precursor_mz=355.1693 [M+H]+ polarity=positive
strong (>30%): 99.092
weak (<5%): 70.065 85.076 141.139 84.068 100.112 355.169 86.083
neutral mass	354.1613
candidate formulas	C17H26N2O4S (+2.0 ppm), C15H28F2N2OS2 (+2.6 ppm), C15H23FN6OS (-5.0 ppm), C15H29ClFN2O2P (-5.4 ppm); 61 CHNOPSFCl formulas within 10 ppm
formula	C17H26N2O4S
groups	carboxylic acid, tertiary amine, sulfonamide, benzene ring, piperazine
name	4-ethyl-3-{[4-(2-methylpropyl)piperazin-1-yl]sulfonyl}benzoic acid
smiles	CCc1ccc(C(=O)O)cc1S(=O)(=O)N1CCN(CC(C)C)CC1
instrument	Bruker timsTOF Pro 2
collision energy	40 eV
ccs	184.5
